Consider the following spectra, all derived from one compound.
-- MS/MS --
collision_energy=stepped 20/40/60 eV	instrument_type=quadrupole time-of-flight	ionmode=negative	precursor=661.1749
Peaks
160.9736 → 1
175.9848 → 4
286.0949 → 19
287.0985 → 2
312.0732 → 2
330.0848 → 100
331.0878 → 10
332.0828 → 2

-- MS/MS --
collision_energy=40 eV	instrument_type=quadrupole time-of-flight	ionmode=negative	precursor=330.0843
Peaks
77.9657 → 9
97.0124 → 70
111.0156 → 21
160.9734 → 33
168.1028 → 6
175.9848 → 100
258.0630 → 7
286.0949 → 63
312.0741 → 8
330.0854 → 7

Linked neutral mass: 331.0911 from 661.1749 as [2M-H]-, 331.0916 from 330.0843 as [M-H]-
Formula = C14H21NO4S2
Fragments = from the [M-H]- precursor, 286.0949 C13H20NO2S2-, 175.9848 C5H6NO2S2-, 160.9734 C5H5O2S2-, 97.0124 C5H5S-, 77.9657 NO2S-
Smiles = Cc1csc(S(=O)(=O)N2CCCCC2CCCC(=O)O)c1
